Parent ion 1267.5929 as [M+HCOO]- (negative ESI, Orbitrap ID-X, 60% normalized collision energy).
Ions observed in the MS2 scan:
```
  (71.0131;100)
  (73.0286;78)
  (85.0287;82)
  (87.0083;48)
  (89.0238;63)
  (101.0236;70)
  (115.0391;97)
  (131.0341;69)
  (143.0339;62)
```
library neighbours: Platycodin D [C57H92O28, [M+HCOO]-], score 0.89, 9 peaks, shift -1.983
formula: C58H94O27
precursor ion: C59H95O29-
fragments: 115.0391 C5H7O3-, 85.0287 C4H5O2-, 71.0131 C3H3O2-
class: Lipids and lipid-like molecules > Prenol lipids
np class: Terpenoids / Triterpenoids
name: Polygalasaponin V
smiles: CC1OC(OC2C(OC(=O)C34CCC(C)(C)CC3C3=CCC5C6(C)CC(O)C(OC7OC(CO)C(O)C(O)C7O)C(C)(CO)C6CCC5(C)C3(C)CC4)OC(CO)C(O)C2O)C(O)C(OC2OCC(O)(CO)C2O)C1OC1OCC(O)C(O)C1O
reported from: Polygala japonica
